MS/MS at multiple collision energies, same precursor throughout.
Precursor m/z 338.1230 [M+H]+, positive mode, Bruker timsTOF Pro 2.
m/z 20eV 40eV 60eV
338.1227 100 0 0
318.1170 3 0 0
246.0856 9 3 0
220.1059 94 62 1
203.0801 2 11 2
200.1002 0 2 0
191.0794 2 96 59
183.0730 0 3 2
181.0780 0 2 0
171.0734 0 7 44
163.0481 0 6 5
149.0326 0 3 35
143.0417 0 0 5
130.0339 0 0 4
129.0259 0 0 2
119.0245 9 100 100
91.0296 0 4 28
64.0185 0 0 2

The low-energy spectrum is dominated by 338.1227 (C15H15F3N5O+), the high-energy spectrum by 119.0245 (C6H3N2O+).
What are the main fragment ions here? 220.1059 C9H13F3N3+; 203.0801 C9H10F3N2+; 191.0794 C8H10F3N2+; 171.0734 C8H9F2N2+; 149.0326 C5H4F3N2+; 119.0245 C6H3N2O+; 91.0296 C5H3N2+. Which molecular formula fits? C15H14F3N5O. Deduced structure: N#Cc1cc(C(=O)N2CCCC(c3ncc(C(F)(F)F)[nH]3)C2)c[nH]1. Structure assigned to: 4-{3-[5-(trifluoromethyl)-1H-imidazol-2-yl]piperidine-1-carbonyl}-1H-pyrrole-2-carbonitrile.
